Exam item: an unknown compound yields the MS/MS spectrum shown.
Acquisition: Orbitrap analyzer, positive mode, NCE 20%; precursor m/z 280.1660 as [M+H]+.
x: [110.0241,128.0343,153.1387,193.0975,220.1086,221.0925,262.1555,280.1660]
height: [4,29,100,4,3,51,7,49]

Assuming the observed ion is [M+H]+, M is 280.1660 - 1.0073 = 279.1587 Da.
Candidates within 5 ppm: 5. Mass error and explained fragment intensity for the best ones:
C14H21N3O3 +1.5 ppm, 100%
C12H23F2N3S +2.3 ppm, 91%
C11H22FN3O4 -2.5 ppm, 51%
C12H26NO4P -4.4 ppm, 0%
C9H22ClN7O +4.6 ppm, 60%
m/z 262.1555 -> C14H20N3O2+ (from C14H21N3O3); no match within C12H23F2N3S.
Best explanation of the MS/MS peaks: C14H21N3O3 (+1.5 ppm, RDBE 6).
The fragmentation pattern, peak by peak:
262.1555 C14H20N3O2+, loss of water (H2O)
221.0925 C11H13N2O3+, loss of C3H9N
220.1086 C11H14N3O2+, loss of C3H8O
193.0975 C10H13N2O2+, loss of C4H9NO
153.1387 C9H17N2+, loss of C5H5NO3
110.0241 C5H4NO2+, loss of C9H18N2O
Rough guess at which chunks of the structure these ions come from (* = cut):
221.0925 *C(=O)C1CCCN(C(=O)c2ncoc2C)C1
193.0975 *C1CCCN(C(=O)c2ncoc2C)C1
110.0241 *C(=O)c1ncoc1C
Final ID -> O=C(c1ncoc1C)N1CCCC(C(=O)NCCC)C1 | C14H21N3O3
